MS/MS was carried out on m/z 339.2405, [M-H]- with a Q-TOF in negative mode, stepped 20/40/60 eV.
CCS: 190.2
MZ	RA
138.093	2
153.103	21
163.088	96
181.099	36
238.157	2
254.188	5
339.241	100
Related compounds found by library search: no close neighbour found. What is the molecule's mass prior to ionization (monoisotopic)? 340.2474. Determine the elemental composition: C17H32N4O3. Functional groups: amide; imide; secondary amine; urea. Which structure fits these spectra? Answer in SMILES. CCCNC(=O)NC(=O)CNC1(C(=O)N(CC)CC)CCCCC1.
